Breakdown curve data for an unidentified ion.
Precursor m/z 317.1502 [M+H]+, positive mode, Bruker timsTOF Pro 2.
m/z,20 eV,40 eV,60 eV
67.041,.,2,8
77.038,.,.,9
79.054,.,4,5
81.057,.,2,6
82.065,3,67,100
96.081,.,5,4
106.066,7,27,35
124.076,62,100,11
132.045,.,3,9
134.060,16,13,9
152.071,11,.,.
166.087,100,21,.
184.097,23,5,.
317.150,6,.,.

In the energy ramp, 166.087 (C9H12NO2+) starts as the base peak and 82.065 (C5H8N+) ends as it.
1. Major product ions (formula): 166.087 C9H12NO2+, 152.071 C8H10NO2+, 134.060 C8H8NO+, 124.076 C7H10NO+, 106.066 C7H8N+, 82.065 C5H8N+
2. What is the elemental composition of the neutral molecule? C17H20N2O4
3. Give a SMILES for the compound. Cc1noc(C)c1C(C)CC(=O)Nc1ccccc1CC(=O)O
